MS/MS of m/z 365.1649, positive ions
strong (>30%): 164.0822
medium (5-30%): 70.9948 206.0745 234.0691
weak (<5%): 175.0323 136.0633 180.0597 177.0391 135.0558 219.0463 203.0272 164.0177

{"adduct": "[M+H]+", "candidate_formulas": "C17H24N4O3S (+2.0 ppm), C22H21FN2O2 (-3.0 ppm), C15H26FN2O5P (+3.5 ppm), C9H20F4N8O3 (-5.0 ppm); 77 CHNOPSFCl formulas within 10 ppm", "formula": "C17H24N4O3S", "fragments": "234.0691 C11H12N3OS+, 206.0745 C10H12N3S+, 175.0323 C9H7N2S+", "groups": "alcohol; methoxy; tertiary amine; pyrrolidine; thiazole", "smiles": "COC1CC(CO)N(Cc2csc(-c3c(C)c(C)nn(C)c3=O)n2)C1", "instrument": "Bruker timsTOF Pro 2", "collision_energy": "60 eV", "ccs": "183.7"}
